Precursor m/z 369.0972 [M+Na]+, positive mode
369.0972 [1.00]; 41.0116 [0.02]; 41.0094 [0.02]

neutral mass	346.1084
formula	C18H19ClN2O3
instrument	Orbitrap ID-X
collision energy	20% (normalized)
